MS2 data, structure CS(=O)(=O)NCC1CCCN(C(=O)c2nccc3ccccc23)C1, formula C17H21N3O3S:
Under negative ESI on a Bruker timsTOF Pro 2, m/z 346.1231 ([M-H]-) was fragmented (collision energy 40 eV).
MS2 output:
| ProductMz | Intensity | Annotation |
| :--- | :--- | :--- |
| 63.962 | 185 | O2S- |
| 64.970 | 112 | HO2S- |
| 78.986 | 362 | CH3O2S- |
| 91.981 | 208 | CH2NO2S- |
| 93.997 | 841 | CH4NO2S- |
| 128.050 | 999 |  |
| 146.026 | 51 |  |
| 189.070 | 494 | C7H13N2O2S- |
| 211.123 | 649 | C14H15N2- |
| 239.119 | 128 | C15H15N2O- |
| 318.130 | 99 | C16H20N3O2S- |
| 346.122 | 625 | C17H20N3O3S- |
Collision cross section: 181.1
